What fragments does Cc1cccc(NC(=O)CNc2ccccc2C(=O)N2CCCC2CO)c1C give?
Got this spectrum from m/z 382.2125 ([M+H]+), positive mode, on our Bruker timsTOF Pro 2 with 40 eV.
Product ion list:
Large, 30-100%: 132.045 [C8H6NO+] 160.076 [C10H10NO+]
Medium, 5-30%: 84.081 [C5H10N+] 102.092 [C5H12NO+] 253.134 [C16H17N2O+]
Small, 0-5%: 106.065 [C7H8N+] 134.059 [C8H8NO+] 263.119 [C17H15N2O+]
Ion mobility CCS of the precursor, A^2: 195.6
